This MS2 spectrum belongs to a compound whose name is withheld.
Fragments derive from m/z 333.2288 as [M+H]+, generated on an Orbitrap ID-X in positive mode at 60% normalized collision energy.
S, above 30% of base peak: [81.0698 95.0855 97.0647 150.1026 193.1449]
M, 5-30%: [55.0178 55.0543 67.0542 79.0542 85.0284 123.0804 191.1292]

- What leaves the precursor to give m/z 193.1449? C8H12O2
- From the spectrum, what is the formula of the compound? C18H28N4O2
- Report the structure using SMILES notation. O=C(CCC1CCCCO1)N1CCN(c2cc(C3CC3)[nH]n2)CC1
